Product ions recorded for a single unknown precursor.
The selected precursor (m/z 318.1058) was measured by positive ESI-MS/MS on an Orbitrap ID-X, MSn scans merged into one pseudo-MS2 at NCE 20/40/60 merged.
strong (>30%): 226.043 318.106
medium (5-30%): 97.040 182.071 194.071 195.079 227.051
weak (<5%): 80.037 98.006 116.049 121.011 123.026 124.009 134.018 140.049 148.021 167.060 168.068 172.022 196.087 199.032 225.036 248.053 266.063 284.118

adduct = [M+H]+
formula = C19H15N3S
smiles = Cc1ccc(Sc2c(-c3ccccc3)nc3ncccn23)cc1
